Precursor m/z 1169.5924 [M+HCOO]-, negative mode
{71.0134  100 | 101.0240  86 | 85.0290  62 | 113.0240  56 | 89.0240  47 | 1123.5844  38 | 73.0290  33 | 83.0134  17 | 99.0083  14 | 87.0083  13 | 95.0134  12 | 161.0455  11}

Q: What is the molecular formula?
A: C54H92O24
Q: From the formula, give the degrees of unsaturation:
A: 9
Q: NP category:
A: Terpenoids; Triterpenoids; Cucurbitane triterpenoids
Q: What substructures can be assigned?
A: alcohol; glycoside; steroid-type tetracycle
Q: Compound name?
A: Mogroside IV
Q: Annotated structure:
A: OC1C(CO)OC(OCC2OC(OC3CCC4C(=CCC5C4(C)C(O)CC4(C)C(C(C)CCC(OC6OC(CO)C(O)C(O)C6OC6OC(CO)C(O)C(O)C6O)C(C)(C)O)CCC54C)C3(C)C)C(O)C(O)C2O)C(O)C1O
Q: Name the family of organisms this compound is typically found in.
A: Cucurbitaceae
Q: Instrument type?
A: Orbitrap ID-X
Q: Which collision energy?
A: NCE 15/20/60 merged
